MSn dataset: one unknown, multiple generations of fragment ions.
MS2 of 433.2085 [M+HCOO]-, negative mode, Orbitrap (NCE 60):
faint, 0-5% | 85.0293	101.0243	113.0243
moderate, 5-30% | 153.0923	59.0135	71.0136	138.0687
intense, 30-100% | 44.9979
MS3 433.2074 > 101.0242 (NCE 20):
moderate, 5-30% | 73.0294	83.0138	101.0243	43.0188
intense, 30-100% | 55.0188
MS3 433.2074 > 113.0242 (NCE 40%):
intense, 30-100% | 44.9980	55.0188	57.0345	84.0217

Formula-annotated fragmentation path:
C20H33O10- -(C16H28O7)-> C4H5O3-
C20H33O10- -(C15H28O7)-> C5H5O3-
Question: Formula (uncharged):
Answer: C19H32O8
Question: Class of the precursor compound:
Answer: Fatty acyl glycosides
Question: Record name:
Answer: Dihydroroseoside
Question: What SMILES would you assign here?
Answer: CC(C=CC1(O)C(C)CC(=O)CC1(C)C)OC1OC(CO)C(O)C(O)C1O
